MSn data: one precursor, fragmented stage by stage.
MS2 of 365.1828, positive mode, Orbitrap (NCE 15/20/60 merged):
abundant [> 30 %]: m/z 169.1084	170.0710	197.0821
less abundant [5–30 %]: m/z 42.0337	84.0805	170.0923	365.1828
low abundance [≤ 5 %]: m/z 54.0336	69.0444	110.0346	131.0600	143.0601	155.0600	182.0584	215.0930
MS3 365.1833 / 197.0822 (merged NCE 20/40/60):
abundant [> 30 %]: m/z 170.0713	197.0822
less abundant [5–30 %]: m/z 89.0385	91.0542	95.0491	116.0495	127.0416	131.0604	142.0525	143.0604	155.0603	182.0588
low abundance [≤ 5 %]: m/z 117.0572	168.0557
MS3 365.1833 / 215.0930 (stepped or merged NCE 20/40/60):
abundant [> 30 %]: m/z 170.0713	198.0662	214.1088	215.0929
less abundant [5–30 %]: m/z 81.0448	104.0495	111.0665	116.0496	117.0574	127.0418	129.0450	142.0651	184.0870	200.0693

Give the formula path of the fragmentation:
C18H21N8O+, minus C7H12N4O gives C11H9N4+
Q: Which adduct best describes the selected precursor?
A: [M+H]+
Q: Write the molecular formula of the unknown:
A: C18H20N8O
Q: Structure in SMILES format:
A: Cc1c(C(=O)Nc2[nH]nc3c2c(-c2ccccc2)nn3C)nnn1C(C)C
